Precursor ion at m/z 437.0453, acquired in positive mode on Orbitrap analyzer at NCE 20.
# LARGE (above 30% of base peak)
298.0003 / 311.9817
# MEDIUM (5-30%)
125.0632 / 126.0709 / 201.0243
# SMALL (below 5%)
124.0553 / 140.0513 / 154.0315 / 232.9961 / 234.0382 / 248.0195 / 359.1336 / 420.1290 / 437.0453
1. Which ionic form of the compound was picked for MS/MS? [M+H]+
2. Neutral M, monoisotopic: 436.0385
3. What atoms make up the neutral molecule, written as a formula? C19H17FN2O3S3
4. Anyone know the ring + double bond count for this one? 12
5. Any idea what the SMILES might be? CSc1cccc(NC(=O)c2sccc2S(=O)(=O)N(C)c2ccc(F)cc2)c1
